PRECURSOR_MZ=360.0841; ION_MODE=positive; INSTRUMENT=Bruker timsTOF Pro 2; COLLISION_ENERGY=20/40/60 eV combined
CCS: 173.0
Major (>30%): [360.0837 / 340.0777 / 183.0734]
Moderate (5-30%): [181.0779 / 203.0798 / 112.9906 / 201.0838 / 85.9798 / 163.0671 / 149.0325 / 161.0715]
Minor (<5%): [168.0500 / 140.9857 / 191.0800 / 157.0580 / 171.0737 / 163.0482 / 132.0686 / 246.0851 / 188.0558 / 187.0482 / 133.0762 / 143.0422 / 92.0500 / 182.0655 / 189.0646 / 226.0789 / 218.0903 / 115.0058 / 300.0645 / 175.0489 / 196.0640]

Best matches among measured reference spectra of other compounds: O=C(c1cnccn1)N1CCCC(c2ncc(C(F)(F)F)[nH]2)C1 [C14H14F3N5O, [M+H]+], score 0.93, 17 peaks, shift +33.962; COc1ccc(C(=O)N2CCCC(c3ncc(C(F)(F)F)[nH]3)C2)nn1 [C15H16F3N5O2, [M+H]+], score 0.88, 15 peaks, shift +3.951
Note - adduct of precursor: [M+H]+
Formulas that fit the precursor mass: C14H13ClF3N5O (+2.1 ppm), C10H15F2N3O9 (-2.3 ppm), C9H18F4NO7P (+3.1 ppm), C13H13N9S2 (+9.2 ppm); 118 CHNOPSFCl formulas within 10 ppm
Empirical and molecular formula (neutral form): C14H13ClF3N5O
Elemental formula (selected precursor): C14H14ClF3N5O+
Ring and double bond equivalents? 9
Molecular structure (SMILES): O=C(c1ncncc1Cl)N1CCCC(c2ncc(C(F)(F)F)[nH]2)C1
